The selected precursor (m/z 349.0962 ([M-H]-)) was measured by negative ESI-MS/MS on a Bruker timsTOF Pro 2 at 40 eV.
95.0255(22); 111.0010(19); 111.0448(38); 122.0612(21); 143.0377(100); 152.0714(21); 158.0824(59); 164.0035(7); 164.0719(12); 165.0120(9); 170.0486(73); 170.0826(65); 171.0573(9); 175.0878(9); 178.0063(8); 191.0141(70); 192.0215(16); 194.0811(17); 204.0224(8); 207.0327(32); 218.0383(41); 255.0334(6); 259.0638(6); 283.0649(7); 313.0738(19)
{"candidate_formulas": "C17H19ClN2O4 (+0.4 ppm), C15H24ClO5P (-4.3 ppm), C16H22ClF2O2P (+5.9 ppm), C12H16F6N2O3 (-8.7 ppm); 107 CHNOPSFCl formulas within 10 ppm", "formula": "C17H19ClN2O4", "fragments": "218.0383 C12H9ClNO-; 207.0327 C10H8ClN2O-; 170.0826 C8H12NO3-; 170.0486 C10H6N2O-; 158.0824 C7H12NO3-; 122.0612 C7H8NO-; 111.0448 C6H7O2-; 95.0255 C4H3N2O-", "smiles": "O=C(O)CC1(NCc2cc(-c3ccc(Cl)cc3)no2)CCOCC1"}
